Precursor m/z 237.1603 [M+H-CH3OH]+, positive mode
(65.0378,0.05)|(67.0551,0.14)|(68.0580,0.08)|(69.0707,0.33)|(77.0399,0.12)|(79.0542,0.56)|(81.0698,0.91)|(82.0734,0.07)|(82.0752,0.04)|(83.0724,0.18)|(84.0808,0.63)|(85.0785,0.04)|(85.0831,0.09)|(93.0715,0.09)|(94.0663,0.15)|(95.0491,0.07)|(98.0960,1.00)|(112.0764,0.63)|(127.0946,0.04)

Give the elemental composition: C14H24N2O3. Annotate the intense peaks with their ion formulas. 112.0764 C6H10NO+; 98.0960 C6H12N+; 81.0698 C6H9+. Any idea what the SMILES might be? C1(C(OC)C(C)NC(=O)C2CCCCC(=O)N2)CC1. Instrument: Bruker timsTOF Pro 2. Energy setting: 40 eV. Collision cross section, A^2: 154.4.
